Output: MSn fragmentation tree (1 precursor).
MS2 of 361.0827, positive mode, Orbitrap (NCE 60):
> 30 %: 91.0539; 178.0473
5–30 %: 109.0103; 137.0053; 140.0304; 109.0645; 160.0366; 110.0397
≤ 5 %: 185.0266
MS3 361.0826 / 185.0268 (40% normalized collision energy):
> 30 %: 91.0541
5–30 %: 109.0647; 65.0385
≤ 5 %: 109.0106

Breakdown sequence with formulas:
C15H16F3N2O3S+, minus C7H7F3N2 gives C8H9O3S+
adduct: [M+H]+
formula: C15H15F3N2O3S
smiles: COCc1ccccc1S(=O)(=O)NCc1cccc(C(F)(F)F)n1
